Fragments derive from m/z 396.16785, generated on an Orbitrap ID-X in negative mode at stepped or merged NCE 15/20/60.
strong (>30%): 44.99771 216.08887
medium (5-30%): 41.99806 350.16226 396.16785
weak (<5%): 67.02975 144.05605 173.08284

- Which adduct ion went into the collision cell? [M+HCOO]-
- Neutral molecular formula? C19H21N5O2
- What's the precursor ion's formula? C20H22N5O4-
- Report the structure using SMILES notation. COc1cccc(CCNC(=O)NCc2ccc(-n3ccnc3)nc2)c1
